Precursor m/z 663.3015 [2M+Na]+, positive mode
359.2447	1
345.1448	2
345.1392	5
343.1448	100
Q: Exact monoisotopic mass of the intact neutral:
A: 320.1558
Q: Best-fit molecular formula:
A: C17H24N2O2S
Q: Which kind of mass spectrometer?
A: Bruker timsTOF Pro 2
Q: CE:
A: 40 eV
Q: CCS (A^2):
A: 263.1
